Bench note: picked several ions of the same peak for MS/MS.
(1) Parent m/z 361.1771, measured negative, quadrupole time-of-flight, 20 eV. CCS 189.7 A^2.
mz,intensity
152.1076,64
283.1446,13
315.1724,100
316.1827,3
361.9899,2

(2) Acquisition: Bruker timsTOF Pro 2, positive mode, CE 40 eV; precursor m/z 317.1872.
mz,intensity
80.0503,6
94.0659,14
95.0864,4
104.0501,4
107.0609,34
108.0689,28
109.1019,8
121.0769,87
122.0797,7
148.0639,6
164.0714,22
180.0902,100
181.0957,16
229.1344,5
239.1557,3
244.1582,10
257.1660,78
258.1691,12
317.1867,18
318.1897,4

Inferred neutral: 316.1789 from 361.1771 as [M+HCOO]-; 316.1799 from 317.1872 as [M+H]+
1. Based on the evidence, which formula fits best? C18H24N2O3
2. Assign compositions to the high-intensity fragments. from the [M+H]+ precursor, 257.1660 C16H21N2O+, 180.0902 C9H12N2O2+, 121.0769 C7H9N2+, 108.0689 C6H8N2+, 107.0609 C6H7N2+
3. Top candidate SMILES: COC(=O)CC(NC(=O)CC1CC2CCC1C2)c1ccncc1
